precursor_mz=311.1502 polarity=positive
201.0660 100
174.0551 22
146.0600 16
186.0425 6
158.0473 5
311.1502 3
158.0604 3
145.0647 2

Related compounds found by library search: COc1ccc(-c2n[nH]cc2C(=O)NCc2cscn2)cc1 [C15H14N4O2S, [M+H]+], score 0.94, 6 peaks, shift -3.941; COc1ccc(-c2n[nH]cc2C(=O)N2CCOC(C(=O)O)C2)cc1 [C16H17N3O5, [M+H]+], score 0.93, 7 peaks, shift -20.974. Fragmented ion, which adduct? [M+H]+. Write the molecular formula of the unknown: C17H18N4O2. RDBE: 11. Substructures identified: amide; methoxy; benzene ring; pyrazole. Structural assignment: COc1ccc(-c2[nH]ncc2C(=O)NCCn2cccc2)cc1. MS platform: Orbitrap ID-X. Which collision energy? stepped or merged NCE 15/20/60.
